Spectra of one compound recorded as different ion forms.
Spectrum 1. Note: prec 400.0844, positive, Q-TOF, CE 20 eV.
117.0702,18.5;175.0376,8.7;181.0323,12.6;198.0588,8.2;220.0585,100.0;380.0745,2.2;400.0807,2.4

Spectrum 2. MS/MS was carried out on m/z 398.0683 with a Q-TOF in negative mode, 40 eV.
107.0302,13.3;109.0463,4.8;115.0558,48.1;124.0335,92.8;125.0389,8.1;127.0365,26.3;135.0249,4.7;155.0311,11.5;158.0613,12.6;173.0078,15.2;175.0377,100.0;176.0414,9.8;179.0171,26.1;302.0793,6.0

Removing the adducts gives 399.0771 from 400.0844 as [M+H]+; 399.0756 from 398.0683 as [M-H]-.
FORMULA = C18H16F3NO4S
FRAGMENTS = from the [M+H]+ precursor, 220.0585 C9H9F3NO2+, 198.0588 C9H12NO2S+, 181.0323 C9H9O2S+, 175.0376 C8H6F3O+, 117.0702 C9H9+
SMILES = O=C(Cc1ccc(OC(F)F)c(F)c1)NC1CS(=O)(=O)Cc2ccccc21
